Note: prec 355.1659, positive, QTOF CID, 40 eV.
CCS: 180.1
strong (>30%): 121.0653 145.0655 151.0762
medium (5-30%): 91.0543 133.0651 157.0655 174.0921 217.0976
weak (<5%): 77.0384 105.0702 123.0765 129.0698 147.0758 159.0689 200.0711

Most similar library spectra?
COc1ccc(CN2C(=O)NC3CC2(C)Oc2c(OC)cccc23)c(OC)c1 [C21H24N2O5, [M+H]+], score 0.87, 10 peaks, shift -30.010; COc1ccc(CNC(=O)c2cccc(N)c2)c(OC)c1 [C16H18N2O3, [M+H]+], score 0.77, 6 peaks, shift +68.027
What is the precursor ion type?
[M+H-H2O]+
Formulas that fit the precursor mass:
C20H24N2O5 (+1.8 ppm), C16H28F3O4P (+3.9 ppm), C11H29N6O4PS (-4.5 ppm), C10H23ClF2N10O (-5.6 ppm), C12H27Cl2FN8 (-7.5 ppm); 82 CHNOPSFCl formulas within 10 ppm
Which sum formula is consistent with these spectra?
C20H24N2O5
What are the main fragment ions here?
151.0762 C9H11O2+; 145.0655 C10H9O+; 121.0653 C8H9O+
Which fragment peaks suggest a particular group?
91.0543 = benzyl/tropylium, 77.0384 = phenyl
Which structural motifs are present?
amide, methoxy, secondary amine, benzene ring, piperidine, furan
Structure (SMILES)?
c12cc(CNC3CCN(C(=O)c4ccoc4)CC3)cc(OC)c1OCCO2
